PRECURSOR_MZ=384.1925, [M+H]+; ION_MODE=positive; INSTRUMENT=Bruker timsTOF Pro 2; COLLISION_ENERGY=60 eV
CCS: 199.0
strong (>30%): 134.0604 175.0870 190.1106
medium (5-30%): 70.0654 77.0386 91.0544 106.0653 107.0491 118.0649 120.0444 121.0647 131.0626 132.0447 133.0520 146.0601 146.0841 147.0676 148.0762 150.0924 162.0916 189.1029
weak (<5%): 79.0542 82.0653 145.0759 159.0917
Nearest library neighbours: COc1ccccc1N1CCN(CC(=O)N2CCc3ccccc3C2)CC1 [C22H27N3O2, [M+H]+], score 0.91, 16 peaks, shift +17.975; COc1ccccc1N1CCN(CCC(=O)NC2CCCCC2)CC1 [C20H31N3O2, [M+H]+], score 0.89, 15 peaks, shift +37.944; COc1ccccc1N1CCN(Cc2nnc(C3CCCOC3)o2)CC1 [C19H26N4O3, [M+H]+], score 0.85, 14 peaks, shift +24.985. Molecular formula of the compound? C21H25N3O4. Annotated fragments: 190.1106 C11H14N2O+; 189.1029 C11H13N2O+; 175.0870 C10H11N2O+; 162.0916 C10H12NO+; 134.0604 C8H8NO+; 120.0444 C7H6NO+; 106.0653 C7H8N+; 70.0654 C4H8N+. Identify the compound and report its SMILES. COc1ccccc1N1CCN(CC(=O)Nc2ccc3c(c2)OCCO3)CC1.
